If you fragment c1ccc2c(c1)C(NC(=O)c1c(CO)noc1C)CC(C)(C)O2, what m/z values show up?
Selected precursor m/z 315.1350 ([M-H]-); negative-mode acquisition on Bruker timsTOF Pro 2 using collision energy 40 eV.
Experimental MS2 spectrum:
strong (>30%): 82.0306 [C4H4NO-] 120.0460 [C7H6NO-]
medium (5-30%): 93.0338 [C6H5O-] 118.0285 [C7H4NO-] 186.0561 [C11H8NO2-]
